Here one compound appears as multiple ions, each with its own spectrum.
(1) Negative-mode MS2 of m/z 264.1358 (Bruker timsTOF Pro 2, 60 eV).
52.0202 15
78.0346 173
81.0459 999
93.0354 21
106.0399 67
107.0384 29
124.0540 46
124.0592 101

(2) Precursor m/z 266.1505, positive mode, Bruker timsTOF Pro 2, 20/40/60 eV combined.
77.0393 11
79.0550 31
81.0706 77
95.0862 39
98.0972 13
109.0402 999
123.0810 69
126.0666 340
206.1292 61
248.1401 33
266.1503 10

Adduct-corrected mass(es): 265.1431 from 264.1358 as [M-H]-, 265.1432 from 266.1505 as [M+H]+.
So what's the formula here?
C13H19N3O3
Assigned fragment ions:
from the [M-H]- precursor, 106.0399 C5H4N3-, 81.0459 C4H5N2-
What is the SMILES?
Cc1cc(C(=O)NC2(CC(=O)O)CCCCC2)n[nH]1
